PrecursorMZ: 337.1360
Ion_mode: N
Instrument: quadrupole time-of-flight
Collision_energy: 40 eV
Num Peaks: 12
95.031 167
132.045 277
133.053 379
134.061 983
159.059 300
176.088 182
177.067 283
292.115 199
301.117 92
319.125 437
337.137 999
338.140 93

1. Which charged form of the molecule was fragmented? [M-H]-
2. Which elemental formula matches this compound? C20H19FN2O2
3. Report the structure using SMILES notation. c1c2c([nH]c(=O)c1C(=O)N1CC=C(c3ccc(F)cc3)CC1)CCC2
4. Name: 3-[4-(4-fluorophenyl)-1,2,3,6-tetrahydropyridine-1-carbonyl]-1H,2H,5H,6H,7H-cyclopenta[b]pyridin-2-one
